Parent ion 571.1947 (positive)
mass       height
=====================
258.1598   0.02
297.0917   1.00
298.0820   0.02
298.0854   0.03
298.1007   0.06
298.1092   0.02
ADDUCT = [2M+Na]+
NEUTRAL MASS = 274.1041
FORMULA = C11H13F3N4O
INSTRUMENT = Bruker timsTOF Pro 2
COLLISION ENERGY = 40 eV
